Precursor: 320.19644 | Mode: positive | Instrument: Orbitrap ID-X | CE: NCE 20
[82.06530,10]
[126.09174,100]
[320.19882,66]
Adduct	[M+H]+
Neutral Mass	319.1896
Formula	C17H25N3O3
Smiles	COC(C)C(=O)Nc1cccc(NC(=O)CCC2CCNC2)c1
